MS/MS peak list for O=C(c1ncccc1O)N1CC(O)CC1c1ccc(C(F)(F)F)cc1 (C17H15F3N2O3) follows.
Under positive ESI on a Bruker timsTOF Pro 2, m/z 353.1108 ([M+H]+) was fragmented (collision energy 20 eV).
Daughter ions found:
122.024 18
139.051 3
163.050 5
181.061 99
197.058 4
214.085 38
315.093 5
317.090 4
318.081 3
335.101 100
353.111 14
Ion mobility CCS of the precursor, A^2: 174.4
